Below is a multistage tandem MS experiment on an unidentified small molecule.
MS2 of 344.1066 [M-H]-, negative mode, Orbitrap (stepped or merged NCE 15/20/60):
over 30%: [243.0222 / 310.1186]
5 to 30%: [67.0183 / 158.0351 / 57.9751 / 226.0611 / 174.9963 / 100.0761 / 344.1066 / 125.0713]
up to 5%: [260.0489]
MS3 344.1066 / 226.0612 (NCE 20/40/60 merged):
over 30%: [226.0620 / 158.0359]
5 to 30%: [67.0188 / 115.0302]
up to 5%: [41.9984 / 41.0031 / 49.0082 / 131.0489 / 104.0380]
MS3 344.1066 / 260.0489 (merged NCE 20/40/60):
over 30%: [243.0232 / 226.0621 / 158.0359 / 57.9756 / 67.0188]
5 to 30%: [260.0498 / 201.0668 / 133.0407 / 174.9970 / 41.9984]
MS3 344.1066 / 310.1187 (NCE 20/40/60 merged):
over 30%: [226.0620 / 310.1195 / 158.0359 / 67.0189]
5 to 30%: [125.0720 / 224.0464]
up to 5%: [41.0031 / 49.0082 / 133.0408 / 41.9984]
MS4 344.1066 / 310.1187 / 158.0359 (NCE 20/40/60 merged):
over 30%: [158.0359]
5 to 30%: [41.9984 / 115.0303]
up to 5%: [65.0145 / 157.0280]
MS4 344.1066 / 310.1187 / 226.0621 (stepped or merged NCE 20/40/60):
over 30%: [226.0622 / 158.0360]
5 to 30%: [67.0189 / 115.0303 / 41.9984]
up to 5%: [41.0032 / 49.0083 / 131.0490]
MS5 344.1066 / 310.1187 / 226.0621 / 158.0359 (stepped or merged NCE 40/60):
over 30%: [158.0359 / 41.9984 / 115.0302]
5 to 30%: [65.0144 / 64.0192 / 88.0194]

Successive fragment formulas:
C17H18N3O3S-, minus C5H8O gives C12H10N3O2S-
C17H18N3O3S-, minus H2S gives C17H16N3O3-
Q: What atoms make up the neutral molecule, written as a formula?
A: C17H19N3O3S
Q: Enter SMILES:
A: CCCCC(=O)NC(=S)Nc1cccc(NC(=O)c2ccco2)c1
